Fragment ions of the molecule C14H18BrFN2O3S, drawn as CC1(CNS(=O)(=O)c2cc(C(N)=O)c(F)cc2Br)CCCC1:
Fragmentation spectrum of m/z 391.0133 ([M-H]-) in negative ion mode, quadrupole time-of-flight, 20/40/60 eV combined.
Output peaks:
78.9189 999 Br-
176.0757 61 C7H14NO2S-
348.0075 631 C13H16BrFNO2S-
391.0137 419 C14H17BrFN2O3S-
